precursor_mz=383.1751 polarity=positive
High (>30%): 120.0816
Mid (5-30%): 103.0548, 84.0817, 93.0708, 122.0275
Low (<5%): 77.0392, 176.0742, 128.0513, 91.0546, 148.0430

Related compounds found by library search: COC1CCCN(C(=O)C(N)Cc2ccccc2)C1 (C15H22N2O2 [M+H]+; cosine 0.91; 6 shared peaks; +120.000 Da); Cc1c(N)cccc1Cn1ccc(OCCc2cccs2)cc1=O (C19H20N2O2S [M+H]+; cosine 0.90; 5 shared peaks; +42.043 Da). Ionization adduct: [M+H]+. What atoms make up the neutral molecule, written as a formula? C17H26N4O4S. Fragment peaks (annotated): 122.0275 C3H8NO2S+, 120.0816 C8H10N+, 103.0548 C8H7+, 93.0708 C7H9+, 84.0817 C5H10N+. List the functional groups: amide, sulfonamide, urea, benzene ring, piperidine. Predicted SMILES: CCS(=O)(=O)N1CCC(NC(=O)C(Cc2ccccc2)NC(N)=O)CC1. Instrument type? Bruker timsTOF Pro 2. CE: 60 eV. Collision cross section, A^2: 183.9.
